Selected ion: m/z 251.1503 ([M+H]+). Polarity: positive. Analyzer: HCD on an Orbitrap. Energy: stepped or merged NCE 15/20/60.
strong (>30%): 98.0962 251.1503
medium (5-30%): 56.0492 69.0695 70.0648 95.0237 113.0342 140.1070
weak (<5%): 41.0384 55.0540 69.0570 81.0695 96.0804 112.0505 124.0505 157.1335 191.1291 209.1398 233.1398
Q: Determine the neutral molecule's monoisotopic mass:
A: 250.1430
Q: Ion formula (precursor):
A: C12H19N4O2+
Q: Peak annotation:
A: 140.1070 C8H14NO+, 98.0962 C6H12N+, 69.0695 C5H9+
Q: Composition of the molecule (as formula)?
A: C12H18N4O2
Q: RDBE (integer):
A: 6
Q: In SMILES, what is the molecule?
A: CC(=O)N1CCC(NC(=O)c2cnc[nH]2)C(C)C1
